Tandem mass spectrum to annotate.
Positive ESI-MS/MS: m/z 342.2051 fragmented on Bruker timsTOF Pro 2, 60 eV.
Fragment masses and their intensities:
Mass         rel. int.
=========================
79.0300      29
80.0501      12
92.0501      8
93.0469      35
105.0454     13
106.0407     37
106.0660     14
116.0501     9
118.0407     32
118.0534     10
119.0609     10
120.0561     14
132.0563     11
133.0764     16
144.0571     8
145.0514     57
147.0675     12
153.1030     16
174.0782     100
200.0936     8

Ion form [M+H]+; neutral M computed as 342.2051 - 1.0073 = 341.1978.
At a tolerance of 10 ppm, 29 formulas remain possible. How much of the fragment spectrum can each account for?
C15H28N5O2P -0.7 ppm, 62%
C14H24FN7O2 +0.8 ppm, 63%
C17H23N7O +4.1 ppm, 92%
C14H27N7OS -5.7 ppm, 54%
C16H27N3O5 +8.1 ppm, 64%
Given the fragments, C17H23N7O is the most plausible formula (+4.1 ppm; RDBE 10).
Assign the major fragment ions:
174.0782 C8H8N5+, loss of C9H16N2O
153.1030 C8H13N2O+, loss of C9H11N5
145.0514 C7H5N4+, loss of C10H19N3O
133.0764 C8H9N2+, loss of C9H15N5O
120.0561 C6H6N3+, loss of C11H18N4O
118.0407 C6H4N3+, loss of C11H20N4O
106.0407 C5H4N3+, loss of C12H20N4O
93.0469 C5H5N2+, loss of C12H19N5O
79.0300 C4H3N2+, loss of C13H21N5O
This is 1-ethyl-3-{1-[6-(1H-pyrazol-1-yl)pyrazin-2-yl]piperidin-4-yl}imidazolidin-2-one (C17H23N7O): CCN1CCN(C2CCN(c3cncc(-n4cccn4)n3)CC2)C1=O
